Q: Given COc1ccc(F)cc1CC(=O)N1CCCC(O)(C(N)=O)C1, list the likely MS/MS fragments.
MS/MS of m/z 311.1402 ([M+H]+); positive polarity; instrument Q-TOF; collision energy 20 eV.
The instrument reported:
100.0760;7
127.0870;9
139.0556;23
145.0975;100
266.1187;5
311.1405;35
